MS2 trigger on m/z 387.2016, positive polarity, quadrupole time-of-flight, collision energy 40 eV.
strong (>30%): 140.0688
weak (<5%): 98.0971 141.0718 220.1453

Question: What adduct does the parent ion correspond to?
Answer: [M+H]+
Question: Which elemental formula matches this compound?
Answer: C18H25F3N4O2
Question: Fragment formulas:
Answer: 140.0688 C5H9F3N+
Question: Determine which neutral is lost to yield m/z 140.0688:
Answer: C13H17N3O2
Question: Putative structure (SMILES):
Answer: CC(C(=O)N1CCC(CNC(=O)c2ccccn2)CC1)N(C)CC(F)(F)F
